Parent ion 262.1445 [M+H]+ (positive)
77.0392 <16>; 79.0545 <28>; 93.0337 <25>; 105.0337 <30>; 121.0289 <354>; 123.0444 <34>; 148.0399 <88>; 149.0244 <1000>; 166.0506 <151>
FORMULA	C15H19NO3
FRAGMENTS	166.0506 C8H8NO3+; 149.0244 C8H5O3+; 148.0399 C8H6NO2+; 123.0444 C7H7O2+; 121.0289 C7H5O2+
SMILES	CC(C)N(C(=O)c1cccc(C(=O)O)c1)C1CCC1
INSTRUMENT	Bruker timsTOF Pro 2
COLLISION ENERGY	40 eV
CCS	161.6
